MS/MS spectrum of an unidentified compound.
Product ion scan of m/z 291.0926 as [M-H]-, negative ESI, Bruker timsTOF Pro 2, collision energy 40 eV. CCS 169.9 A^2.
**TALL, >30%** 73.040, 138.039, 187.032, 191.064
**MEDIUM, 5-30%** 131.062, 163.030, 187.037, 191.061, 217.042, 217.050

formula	C13H16N4O2S
smiles	N(C(=O)NC)C(=O)C(C)Sc1nc(C)cc(C)c1C#N
